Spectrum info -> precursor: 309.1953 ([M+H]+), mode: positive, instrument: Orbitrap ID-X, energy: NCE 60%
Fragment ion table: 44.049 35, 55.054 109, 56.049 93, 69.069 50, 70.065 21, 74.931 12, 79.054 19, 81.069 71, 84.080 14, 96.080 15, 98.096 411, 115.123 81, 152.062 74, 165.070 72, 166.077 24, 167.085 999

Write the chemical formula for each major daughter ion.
167.085 C13H11+, 98.096 C6H12N+, 55.054 C4H7+
Telltale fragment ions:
70.065 = pyrrolinium (proline/pyrrolidine immonium)
From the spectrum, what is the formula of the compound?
C20H24N2O
Sum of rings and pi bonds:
10
Key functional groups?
amide; primary amine; benzene ring; pyrrolidine
Structure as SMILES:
CC1CC(CN)CN1C(=O)Cc1ccc(-c2ccccc2)cc1
